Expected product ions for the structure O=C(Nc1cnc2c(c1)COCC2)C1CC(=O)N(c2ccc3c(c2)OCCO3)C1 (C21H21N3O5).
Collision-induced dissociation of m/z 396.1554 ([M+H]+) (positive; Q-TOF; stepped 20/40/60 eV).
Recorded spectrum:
108.0449,2%
136.0528,4%
151.0874,5%
164.0714,44%
175.0875,14%
203.0826,8%
205.0982,68%
215.0824,3%
233.0929,49%
245.0931,5%
396.1572,100%
